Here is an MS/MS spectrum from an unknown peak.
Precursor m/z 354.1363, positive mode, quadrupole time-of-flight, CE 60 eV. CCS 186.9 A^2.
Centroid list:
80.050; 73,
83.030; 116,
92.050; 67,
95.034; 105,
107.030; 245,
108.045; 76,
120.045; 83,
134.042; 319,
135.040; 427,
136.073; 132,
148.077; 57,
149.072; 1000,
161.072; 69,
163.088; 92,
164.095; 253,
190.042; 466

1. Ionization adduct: [M+H]+
2. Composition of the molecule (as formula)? C18H16FN5O2
3. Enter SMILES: CN1CCOc2ccc(NC(=O)c3cnn(-c4ccc(F)cc4)n3)cc21
